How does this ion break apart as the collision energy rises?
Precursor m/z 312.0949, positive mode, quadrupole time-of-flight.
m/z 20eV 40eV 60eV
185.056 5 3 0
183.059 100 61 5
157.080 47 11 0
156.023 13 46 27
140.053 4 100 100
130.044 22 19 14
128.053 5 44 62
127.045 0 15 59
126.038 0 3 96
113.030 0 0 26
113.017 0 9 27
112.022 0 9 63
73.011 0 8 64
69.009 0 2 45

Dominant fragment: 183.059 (C8H11N2OS+) at low energy, 140.053 (C7H10NS+) at high energy.
1. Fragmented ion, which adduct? [M+H]+
2. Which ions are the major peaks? 183.059 C8H11N2OS+, 157.080 C7H13N2S+, 156.023 C5H6N3OS+, 140.053 C7H10NS+, 130.044 C4H8N3S+, 128.053 C6H10NS+, 127.045 C6H9NS+, 126.038 C6H8NS+
3. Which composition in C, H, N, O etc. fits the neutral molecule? C12H17N5OS2
4. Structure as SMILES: c1(C)cnc(C(C)CNC(=O)Nc2nnc(CC)s2)s1
